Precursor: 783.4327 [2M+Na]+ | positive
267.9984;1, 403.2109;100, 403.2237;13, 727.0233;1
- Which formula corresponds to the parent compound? C22H28N4O2
- Which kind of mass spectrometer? Bruker timsTOF Pro 2
- Energy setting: 20 eV
- Collision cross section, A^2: 264.2
